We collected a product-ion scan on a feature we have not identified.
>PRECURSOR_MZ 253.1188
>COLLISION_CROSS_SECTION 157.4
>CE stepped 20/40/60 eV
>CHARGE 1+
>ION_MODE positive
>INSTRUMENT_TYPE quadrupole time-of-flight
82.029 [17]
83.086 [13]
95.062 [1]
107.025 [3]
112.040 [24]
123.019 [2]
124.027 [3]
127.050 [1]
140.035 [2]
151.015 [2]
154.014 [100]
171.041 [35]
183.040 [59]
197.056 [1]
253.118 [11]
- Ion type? [M+H-H2O]+
- Based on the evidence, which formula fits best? C12H18N2O5
- Propose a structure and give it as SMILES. c1(C(=O)NCC(O)C(C)CC)cc(C(=O)OC)on1
